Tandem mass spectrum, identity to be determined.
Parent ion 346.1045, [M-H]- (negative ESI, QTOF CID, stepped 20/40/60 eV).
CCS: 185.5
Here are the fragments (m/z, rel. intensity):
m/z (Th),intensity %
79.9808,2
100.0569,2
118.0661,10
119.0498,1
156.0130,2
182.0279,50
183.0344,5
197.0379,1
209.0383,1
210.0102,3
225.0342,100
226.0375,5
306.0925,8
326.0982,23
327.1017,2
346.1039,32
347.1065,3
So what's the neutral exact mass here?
347.1115
What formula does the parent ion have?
C14H18F2N3O3S-
Identify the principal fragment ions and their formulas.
326.0982 C14H17FN3O3S-; 306.0925 C14H16N3O3S-; 225.0342 C9H9N2O3S-; 182.0279 C8H8NO2S-; 118.0661 C8H8N-
What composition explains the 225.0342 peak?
C9H9N2O3S-
Observed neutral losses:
FH (hydrogen fluoride) to 326.0982
Formula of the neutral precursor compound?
C14H19F2N3O3S
Degree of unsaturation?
6
What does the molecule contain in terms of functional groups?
sulfonamide, urea, benzene ring, pyrrolidine
Annotation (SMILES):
O=S(N)(=O)c1cccc(C(C)NC(=O)N2CCCC2C(F)F)c1
Record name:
(2S)-2-(difluoromethyl)-N-[1-(3-sulfamoylphenyl)ethyl]pyrrolidine-1-carboxamide
